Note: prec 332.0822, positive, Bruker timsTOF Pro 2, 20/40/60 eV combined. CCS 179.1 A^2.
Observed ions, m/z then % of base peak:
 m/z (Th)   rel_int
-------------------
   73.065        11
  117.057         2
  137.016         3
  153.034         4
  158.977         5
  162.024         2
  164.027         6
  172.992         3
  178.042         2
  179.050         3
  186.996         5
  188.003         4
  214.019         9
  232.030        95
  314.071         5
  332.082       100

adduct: [M+H]+
formula: C15H19Cl2NO3
groups: amide, alcohol, benzene ring, morpholine, aryl chloride
smiles: Clc1cc(C2CN(C(=O)C(C)(C)CO)CCO2)ccc1Cl
